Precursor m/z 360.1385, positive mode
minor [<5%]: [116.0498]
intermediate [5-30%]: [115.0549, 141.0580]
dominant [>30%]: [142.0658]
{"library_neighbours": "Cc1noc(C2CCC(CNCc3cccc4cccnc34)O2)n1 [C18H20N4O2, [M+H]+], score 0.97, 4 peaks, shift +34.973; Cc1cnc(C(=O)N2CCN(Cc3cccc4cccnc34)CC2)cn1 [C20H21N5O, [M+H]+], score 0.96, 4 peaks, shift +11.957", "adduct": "[M+H]+", "neutral_mass": "359.1304", "formula": "C18H21N3O3S", "smiles": "O=C1CN(S(=O)(=O)Cc2cccc3cccnc23)C2CCCCC2N1", "name": "4-[(quinolin-8-yl)methanesulfonyl]-decahydroquinoxalin-2-one", "instrument": "Bruker timsTOF Pro 2", "collision_energy": "60 eV", "ccs": "181.6"}
